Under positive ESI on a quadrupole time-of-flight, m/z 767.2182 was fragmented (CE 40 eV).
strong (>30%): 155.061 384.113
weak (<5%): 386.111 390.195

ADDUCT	[2M+H]+
FORMULA	C18H17N5O3S
FRAGMENTS	155.061 C10H7N2+
SMILES	CS(=O)(=O)N1CCc2c(ncn(Cc3cn4ccccc4c3C#N)c2=O)C1
